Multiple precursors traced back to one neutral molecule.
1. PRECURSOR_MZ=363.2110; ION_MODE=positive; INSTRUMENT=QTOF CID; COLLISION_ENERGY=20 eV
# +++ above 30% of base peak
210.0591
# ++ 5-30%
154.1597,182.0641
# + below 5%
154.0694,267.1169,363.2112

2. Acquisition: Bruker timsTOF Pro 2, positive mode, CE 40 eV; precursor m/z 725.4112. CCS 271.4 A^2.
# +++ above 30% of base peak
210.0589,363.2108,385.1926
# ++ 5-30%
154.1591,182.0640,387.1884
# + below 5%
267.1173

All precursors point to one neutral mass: 362.2037 from 363.2110 as [M+H]+, 362.2020 from 725.4112 as [2M+H]+.
Neutral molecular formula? C20H30N2O2S. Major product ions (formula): from the [2M+H]+ precursor, 210.0589 C10H12NO2S+, 182.0640 C9H12NOS+, 154.1591 C10H20N+. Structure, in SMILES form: CC1CCC(N(C(=O)Cn2c3c(sc2=O)CCCCC3)C2CC2)CC1.
